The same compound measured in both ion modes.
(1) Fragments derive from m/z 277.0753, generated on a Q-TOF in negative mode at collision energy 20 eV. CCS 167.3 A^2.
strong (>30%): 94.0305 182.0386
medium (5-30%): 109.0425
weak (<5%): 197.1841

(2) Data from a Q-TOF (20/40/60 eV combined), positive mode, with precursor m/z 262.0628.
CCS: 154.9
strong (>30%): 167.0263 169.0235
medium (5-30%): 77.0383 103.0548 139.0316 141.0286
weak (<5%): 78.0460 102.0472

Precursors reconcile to 278.0826 from 277.0753 as [M-H]-, 278.0821 from 262.0628 as [M+H-NH3]+.
{"formula": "C14H15ClN2O2", "fragments": "from the [M-H]- precursor, 182.0386 C9H9ClNO-; 94.0305 C5H4NO-", "smiles": "C#CCC(NC(=O)c1cc(C)c(C)cc1Cl)C(N)=O"}
